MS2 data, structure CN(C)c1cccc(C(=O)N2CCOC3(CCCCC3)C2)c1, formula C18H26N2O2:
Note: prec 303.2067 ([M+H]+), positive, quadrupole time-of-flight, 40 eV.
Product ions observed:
MZ=148.077, ab=100
MZ=120.082, ab=96
MZ=95.086, ab=17
MZ=134.097, ab=11
MZ=105.058, ab=5
MZ=79.055, ab=4
MZ=93.070, ab=4
MZ=77.039, ab=4
MZ=285.197, ab=4
MZ=91.055, ab=4
MZ=147.093, ab=2
MZ=209.128, ab=2
CCS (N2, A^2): 174.9
